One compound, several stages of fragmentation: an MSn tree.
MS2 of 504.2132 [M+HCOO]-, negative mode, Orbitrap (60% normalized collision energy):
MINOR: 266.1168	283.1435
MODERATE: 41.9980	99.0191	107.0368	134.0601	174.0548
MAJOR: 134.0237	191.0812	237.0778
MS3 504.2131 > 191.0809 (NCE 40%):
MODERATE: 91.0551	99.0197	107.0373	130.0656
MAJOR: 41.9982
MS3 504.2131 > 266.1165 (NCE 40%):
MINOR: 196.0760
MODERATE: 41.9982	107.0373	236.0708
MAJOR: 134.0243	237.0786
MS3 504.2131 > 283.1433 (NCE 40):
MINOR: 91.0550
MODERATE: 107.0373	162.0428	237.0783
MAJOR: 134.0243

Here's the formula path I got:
C28H30N3O6- -(C11H11NO4)-> C17H19N2O2-
1. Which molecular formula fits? C27H29N3O4
2. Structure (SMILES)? CCOc1ccc(NC(=O)C(Cc2ccccc2)NC(=O)CNC(=O)c2ccc(C)cc2)cc1
